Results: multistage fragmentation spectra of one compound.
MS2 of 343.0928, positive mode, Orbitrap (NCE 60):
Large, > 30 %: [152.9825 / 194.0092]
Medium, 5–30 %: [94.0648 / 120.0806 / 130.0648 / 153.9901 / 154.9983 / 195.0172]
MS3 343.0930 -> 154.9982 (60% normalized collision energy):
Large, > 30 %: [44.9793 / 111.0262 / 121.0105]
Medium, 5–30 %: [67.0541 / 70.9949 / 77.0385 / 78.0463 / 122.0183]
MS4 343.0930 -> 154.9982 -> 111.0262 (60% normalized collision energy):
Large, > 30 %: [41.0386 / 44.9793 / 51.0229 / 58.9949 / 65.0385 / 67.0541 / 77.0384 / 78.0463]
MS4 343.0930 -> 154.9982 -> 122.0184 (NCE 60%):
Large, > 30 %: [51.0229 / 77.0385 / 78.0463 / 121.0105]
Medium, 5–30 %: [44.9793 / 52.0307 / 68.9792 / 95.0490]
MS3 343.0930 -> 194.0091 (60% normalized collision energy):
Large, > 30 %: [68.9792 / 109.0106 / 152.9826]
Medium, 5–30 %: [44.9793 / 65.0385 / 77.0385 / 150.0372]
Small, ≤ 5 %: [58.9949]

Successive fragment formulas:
C18H19N2OS2+ -(C9H11NO)-> C9H8NS2+
Adduct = [M+H]+
Formula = C18H18N2OS2
Smiles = CCc1ccccc1NC(=O)Cc1sc(C)nc1-c1cccs1
Name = N-(2-ethylphenyl)-2-[2-methyl-4-(2-thienyl)-1,3-thiazol-5-yl]acetamide
